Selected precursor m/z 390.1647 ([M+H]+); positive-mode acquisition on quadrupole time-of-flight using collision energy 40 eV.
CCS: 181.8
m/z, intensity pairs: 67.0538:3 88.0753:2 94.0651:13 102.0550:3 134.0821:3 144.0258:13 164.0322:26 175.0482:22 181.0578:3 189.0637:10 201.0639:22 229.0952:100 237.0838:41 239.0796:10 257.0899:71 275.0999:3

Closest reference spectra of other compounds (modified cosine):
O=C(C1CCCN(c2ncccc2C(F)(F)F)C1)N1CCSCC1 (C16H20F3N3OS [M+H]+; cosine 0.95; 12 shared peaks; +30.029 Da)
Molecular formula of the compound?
C17H22F3N3O4
Which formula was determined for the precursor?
C17H23F3N3O4+
Major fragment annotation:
257.0899 C12H12F3N2O+, 239.0796 C12H10F3N2+, 237.0838 C12H11F2N2O+, 229.0952 C11H12F3N2+, 201.0639 C9H8F3N2+, 189.0637 C8H8F3N2+, 175.0482 C7H6F3N2+, 94.0651 C6H8N+
Determine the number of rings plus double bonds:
7
Resolved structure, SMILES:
C1CC(C(=O)N(CCOC)CC(=O)O)CN(c2ncccc2C(F)(F)F)C1
Give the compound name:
2-[N-(2-methoxyethyl)-1-{1-[3-(trifluoromethyl)pyridin-2-yl]piperidin-3-yl}formamido]acetic acid
